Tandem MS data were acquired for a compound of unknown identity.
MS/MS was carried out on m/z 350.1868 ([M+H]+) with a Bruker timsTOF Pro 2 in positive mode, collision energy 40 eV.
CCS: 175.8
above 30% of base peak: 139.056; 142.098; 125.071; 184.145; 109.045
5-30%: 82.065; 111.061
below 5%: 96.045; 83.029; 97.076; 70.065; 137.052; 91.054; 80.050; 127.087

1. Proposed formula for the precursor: C18H25FN3O3+
2. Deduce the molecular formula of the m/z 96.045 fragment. C5H6NO+
3. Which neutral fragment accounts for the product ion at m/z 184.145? C9H7FO2
4. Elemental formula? C18H24FN3O3
5. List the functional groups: amide; methoxy; urea; benzene ring; piperidine; aryl fluoride
6. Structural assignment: COc1ccc(F)cc1CC(=O)N1CCC2C(C1)NC(=O)N2C(C)C
